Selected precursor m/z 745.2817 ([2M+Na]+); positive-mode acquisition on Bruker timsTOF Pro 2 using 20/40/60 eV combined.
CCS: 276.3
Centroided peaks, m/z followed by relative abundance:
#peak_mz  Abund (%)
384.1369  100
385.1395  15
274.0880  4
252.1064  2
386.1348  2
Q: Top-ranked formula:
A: C18H23N3O3S
Q: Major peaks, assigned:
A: 274.0880 C13H17NNaO2S+
Q: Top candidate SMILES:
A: Cc1ccc(S(=O)(=O)NC2(c3noc(C4CC4)n3)CCCC2)cc1C
